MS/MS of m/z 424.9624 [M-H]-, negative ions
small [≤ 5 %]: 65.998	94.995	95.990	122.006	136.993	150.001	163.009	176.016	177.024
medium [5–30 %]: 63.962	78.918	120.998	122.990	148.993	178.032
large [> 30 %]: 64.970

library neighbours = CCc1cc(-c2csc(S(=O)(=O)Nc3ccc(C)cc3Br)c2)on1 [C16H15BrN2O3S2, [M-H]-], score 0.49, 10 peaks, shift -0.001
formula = C16H15BrN2O3S2
fragments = 178.032 C9H8NOS-; 177.024 C9H7NOS-; 150.001 C7H4NOS-; 148.993 C7H3NOS-; 120.998 C6H3NS-; 78.918 Br-; 64.970 HO2S-; 63.962 O2S-
smiles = CCc1cc(-c2csc(S(=O)(=O)NCc3ccc(Br)cc3)c2)on1
instrument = Orbitrap ID-X
collision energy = 60% (normalized)
